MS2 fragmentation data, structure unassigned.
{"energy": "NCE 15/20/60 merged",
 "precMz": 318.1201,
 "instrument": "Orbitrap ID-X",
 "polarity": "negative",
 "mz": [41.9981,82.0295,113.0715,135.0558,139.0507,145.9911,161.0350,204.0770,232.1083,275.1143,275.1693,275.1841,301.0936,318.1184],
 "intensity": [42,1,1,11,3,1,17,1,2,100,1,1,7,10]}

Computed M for [M-H]-: 318.1201 + 1.0073 = 319.1274
Formula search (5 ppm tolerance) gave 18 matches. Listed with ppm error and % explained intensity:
C11H21ClF3N3O2 -0.2 ppm, 82%
C9H18ClN9O2 +0.6 ppm, 90%
C12H19F2N5OS -1.4 ppm, 87%
C9H17F4N5O3 +2.0 ppm, 82%
C14H17N5O4 -2.1 ppm, 99%
The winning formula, C14H17N5O4, shows a -2.1 ppm deviation and RDBE 9.
Taking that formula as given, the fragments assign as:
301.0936 C14H13N4O4-, loss of ammonia (H3N)
275.1143 C13H15N4O3-, loss of isocyanic acid (CHNO)
161.0350 C8H5N2O2-, loss of C6H11N3O2
139.0507 C6H7N2O2-, loss of C8H9N3O2
135.0558 C7H7N2O-, loss of C7H9N3O3
41.9981 CNO-, loss of C13H16N4O3; cyanate
Correct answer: NC(=O)NC(=O)c1cccc(NC(=O)CN2CCCNC2=O)c1 with formula C14H17N5O4
